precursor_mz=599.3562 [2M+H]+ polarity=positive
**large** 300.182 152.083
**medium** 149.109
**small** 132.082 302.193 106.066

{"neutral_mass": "299.1746", "formula": "C16H21N5O", "groups": "urea; pyridine; pyrrolidine; pyrazole", "smiles": "Cc1nn(C)c(C)c1NC(=O)N1CCCC1c1cccnc1", "instrument": "Bruker timsTOF Pro 2", "collision_energy": "20/40/60 eV combined", "ccs": "240.9"}
